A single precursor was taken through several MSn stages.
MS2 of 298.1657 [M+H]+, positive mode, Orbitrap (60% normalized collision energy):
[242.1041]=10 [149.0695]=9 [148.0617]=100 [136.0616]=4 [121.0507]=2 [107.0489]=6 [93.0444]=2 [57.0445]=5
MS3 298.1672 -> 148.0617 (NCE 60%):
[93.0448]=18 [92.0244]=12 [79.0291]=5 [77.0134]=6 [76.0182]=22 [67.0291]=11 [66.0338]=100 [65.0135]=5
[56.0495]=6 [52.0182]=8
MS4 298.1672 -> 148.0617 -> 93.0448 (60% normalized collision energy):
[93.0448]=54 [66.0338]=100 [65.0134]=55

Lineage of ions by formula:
C16H20N5O+ -(C10H14O)-> C6H6N5+ -(CHN3)-> C5H5N2+
{"formula": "C16H19N5O", "smiles": "CC(C)(C)n1nc(Cc2ccccc2O)c2c(N)ncnc21", "name": "2OH-BNPP1"}
